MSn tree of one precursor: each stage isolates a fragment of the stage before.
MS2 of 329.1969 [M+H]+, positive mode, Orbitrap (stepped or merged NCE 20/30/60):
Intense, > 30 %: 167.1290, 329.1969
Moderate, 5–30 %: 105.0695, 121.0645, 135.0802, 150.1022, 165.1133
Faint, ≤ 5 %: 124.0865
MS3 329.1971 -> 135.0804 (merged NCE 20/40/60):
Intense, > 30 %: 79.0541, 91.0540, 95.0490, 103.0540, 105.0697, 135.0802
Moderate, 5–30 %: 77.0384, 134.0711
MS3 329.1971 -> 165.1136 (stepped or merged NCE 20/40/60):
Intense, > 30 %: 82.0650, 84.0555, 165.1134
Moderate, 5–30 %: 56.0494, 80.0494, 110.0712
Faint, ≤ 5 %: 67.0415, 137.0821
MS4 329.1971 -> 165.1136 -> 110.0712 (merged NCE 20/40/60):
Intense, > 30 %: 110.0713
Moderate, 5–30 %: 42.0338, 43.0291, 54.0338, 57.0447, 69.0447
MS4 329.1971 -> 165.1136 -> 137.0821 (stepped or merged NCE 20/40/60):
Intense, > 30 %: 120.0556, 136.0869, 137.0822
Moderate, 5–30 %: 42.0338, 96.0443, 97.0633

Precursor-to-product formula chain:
C18H25N4O2+ -(C9H14N4O)-> C9H11O+
C18H25N4O2+ -(C10H12O2)-> C8H13N4+ -(C3H5N)-> C5H8N3+
C18H25N4O2+ -(C10H12O2)-> C8H13N4+ -(C2H4)-> C6H9N4+
{"formula": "C18H24N4O2", "smiles": "COc1cccc(CCC(=O)N2CCC(c3n[nH]c(C)n3)CC2)c1", "name": "3-(3-METHOXYPHENYL)-1-[4-(5-METHYL-4H-1,2,4-TRIAZOL-3-YL)PIPERIDIN-1-YL]PROPAN-1-ONE"}
